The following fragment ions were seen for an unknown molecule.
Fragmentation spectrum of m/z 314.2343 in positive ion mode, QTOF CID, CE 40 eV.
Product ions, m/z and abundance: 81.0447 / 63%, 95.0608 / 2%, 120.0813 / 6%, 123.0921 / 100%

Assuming [M+H]+, subtracting the adduct gives 314.2343 - 1.0073 = 313.2270 Da for the neutral.
Within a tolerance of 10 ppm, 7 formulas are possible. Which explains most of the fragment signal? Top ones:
C18H27N5 +1.2 ppm, 100%
C15H28FN5O -2.4 ppm, 100%
C15H31N5S -9.6 ppm, 100%
Tie-break: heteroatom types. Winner C18H27N5 (+1.2 ppm, RDBE 8); runner-up C15H31N5S needs more element kinds.
With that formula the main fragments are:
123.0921 C7H11N2+, loss of C11H17N3
120.0813 C8H10N+, loss of C10H18N4
81.0447 C4H5N2+, loss of C14H23N3
Substructures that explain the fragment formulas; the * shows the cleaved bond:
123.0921 *Cc1cnn(CCC)c1
Assigned: {[(2R,3S)-1-methyl-2-(pyridin-3-yl)pyrrolidin-3-yl]methyl}[(1-propyl-1H-pyrazol-4-yl)methyl]amine / C18H27N5 / CCCn1cc(CNCC2CCN(C)C2c2cccnc2)cn1
